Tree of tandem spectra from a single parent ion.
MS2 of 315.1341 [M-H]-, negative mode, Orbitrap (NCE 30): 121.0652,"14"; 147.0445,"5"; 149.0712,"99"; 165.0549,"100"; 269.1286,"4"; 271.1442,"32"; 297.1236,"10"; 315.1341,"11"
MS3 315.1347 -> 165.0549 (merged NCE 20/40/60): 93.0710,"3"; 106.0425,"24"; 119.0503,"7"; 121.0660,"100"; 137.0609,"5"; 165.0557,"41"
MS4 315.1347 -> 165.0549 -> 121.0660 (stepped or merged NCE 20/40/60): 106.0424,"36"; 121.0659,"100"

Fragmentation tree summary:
C17H19N2O4- -(C8H10N2O)-> C9H9O3- -(CO2)-> C8H9O-
Question: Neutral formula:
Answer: C17H20N2O4
Question: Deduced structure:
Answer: CC(=O)Nc1ccc(NC(=O)C2CC(C)=CCC2C(=O)O)cc1
